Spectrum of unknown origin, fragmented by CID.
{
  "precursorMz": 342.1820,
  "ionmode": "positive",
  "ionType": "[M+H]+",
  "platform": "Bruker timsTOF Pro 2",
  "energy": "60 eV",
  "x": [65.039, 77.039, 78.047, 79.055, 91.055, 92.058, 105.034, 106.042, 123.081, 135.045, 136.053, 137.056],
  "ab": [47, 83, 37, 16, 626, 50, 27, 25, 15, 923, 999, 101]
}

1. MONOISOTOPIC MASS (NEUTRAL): 341.1739
2. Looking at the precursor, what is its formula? C19H24N3O3+
3. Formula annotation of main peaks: 135.045 C8H7O2+; 91.055 C7H7+; 78.047 C6H6+; 77.039 C6H5+; 65.039 C5H5+
4. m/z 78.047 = C6H6+
5. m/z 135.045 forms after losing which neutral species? C11H17N3O
6. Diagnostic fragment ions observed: 91.055 = benzyl/tropylium, 77.039 = phenyl
7. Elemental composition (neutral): C19H23N3O3
8. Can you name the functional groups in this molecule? amide, methoxy, benzene ring, pyrazole
9. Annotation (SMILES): c1cc(Cn2nccc2NC(=O)CC2C=CCC2)c(OC)c(OC)c1
